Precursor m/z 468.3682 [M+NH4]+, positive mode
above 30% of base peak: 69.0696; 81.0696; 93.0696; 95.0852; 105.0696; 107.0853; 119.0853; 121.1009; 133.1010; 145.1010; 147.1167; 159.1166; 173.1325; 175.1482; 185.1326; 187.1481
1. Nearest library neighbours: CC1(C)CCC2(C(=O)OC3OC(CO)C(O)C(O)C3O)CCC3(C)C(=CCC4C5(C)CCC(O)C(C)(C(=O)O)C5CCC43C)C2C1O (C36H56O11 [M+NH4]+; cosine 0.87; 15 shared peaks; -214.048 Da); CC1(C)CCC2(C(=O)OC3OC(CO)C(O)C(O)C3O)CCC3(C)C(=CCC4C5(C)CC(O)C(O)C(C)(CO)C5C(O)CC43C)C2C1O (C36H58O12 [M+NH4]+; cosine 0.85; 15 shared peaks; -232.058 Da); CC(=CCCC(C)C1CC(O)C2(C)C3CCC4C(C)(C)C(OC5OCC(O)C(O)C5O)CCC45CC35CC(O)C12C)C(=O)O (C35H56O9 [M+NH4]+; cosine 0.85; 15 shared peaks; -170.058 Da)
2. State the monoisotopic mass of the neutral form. 450.3345
3. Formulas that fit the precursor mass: C25H48F2O2S (+0.1 ppm), C27H46O5 (-0.3 ppm), C22H47ClN4O3 (+1.6 ppm), C18H40F2N10O (-2.4 ppm); 15 CHNOPSFCl formulas within 5 ppm
4. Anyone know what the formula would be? C27H46O5
5. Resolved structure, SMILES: CCC1C(O)C2C(CC(O)C3(C)C(C(C)CC(C)C(=O)O)CCC23)C2(C)CCC(O)CC12
6. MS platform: Orbitrap ID-X
7. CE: NCE 60%
